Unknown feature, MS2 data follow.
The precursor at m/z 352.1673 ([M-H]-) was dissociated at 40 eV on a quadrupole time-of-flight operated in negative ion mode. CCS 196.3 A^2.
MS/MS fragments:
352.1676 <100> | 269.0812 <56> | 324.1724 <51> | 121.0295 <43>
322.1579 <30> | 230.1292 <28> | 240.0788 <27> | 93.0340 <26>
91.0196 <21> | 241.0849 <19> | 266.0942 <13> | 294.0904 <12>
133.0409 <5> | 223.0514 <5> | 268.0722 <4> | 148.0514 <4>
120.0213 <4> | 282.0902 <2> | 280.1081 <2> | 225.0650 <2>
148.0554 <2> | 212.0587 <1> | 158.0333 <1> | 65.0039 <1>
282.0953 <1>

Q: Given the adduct [M-H]-, what is the neutral mass? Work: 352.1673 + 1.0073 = 353.1746 Da.
Searched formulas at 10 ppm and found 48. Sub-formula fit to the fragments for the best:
C13H23N9OS -0.1 ppm, 80%
C20H23N3O3 +1.8 ppm, 98%
C19H28ClNO3 -3.4 ppm, 79%
C17H27ClF3NO +3.5 ppm, 84%
C15H24ClN7O +4.2 ppm, 93%
Fragment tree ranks C20H23N3O3 first (+1.8 ppm, RDBE 11).
Breaking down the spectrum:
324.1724 C19H22N3O2-, loss of carbon monoxide (CO)
322.1579 C19H20N3O2-, loss of formaldehyde (CH2O)
269.0812 C14H11N3O3-, loss of C6H11
240.0788 C13H10N3O2-, loss of C7H12O
230.1292 C13H16N3O-, loss of C7H6O2
121.0295 C7H5O2-, loss of C13H17N3O
93.0340 C6H5O-, loss of C14H17N3O2
Fragment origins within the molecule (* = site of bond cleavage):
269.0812 *N(*)c1ncc(NC(=O)c2ccc3c(c2)OCO3)cc1C
230.1292 *C(=O)Nc1cnc(N2CCCCC2C)c(C)c1
121.0295 *c1ccc2c(c1)OCO2
Conclusion: N-[5-methyl-6-(2-methylpiperidin-1-yl)pyridin-3-yl]-1,3-dioxaindane-5-carboxamide, C20H23N3O3, CC1CCCCN1c1ncc(NC(=O)c2ccc3c(c2)OCO3)cc1C.
